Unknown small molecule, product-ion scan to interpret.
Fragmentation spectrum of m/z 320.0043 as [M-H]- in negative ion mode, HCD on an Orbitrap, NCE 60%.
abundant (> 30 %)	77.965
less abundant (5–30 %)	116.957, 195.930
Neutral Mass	321.0121
Formula	C9H12ClN5O2S2
Groups	sulfonamide; thiophene; aryl chloride
Smiles	CN(C)c1n[nH]c(CNS(=O)(=O)c2sccc2Cl)n1
